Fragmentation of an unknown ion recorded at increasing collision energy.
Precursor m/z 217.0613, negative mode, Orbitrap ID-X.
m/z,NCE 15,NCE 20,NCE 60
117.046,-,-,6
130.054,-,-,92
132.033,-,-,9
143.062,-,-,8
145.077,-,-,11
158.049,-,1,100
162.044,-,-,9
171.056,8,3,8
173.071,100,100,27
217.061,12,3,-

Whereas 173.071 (C10H9N2O-) is the most intense fragment under gentle conditions, 158.049 (C9H6N2O-) prevails under harsh ones.
1. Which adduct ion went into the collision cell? [M-H]-
2. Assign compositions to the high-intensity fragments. 173.071 C10H9N2O-; 158.049 C9H6N2O-; 145.077 C9H9N2-; 130.054 C8H6N2-
3. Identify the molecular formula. C11H10N2O3
4. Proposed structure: O=C(O)CCc1nc2ccccc2[nH]c1=O
